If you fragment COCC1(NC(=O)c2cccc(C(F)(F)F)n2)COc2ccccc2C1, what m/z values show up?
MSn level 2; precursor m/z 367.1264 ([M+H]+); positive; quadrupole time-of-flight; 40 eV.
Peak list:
|peak_mz|height|Ion|
|---|---|---|
|145.065|100|C10H9O+|
|133.065|57|C9H9O+|
|131.049|55|C9H7O+|
|146.022|21|C6H3F3N+|
|107.050|20|C7H7O+|
|117.070|20|C9H9+|
|174.017|17|C7H3F3NO+|
|105.070|12|C8H9+|
|115.055|12|C9H7+|
|173.032|6|C7H4F3N2+|
|91.055|5||
|127.054|5|C10H7+|
|335.101|4|C17H14F3N2O2+|
|191.043|3|C7H6F3N2O+|
|77.039|3|C6H5+|
|203.043|2|C8H6F3N2O+|
|71.050|2|C4H7O+|
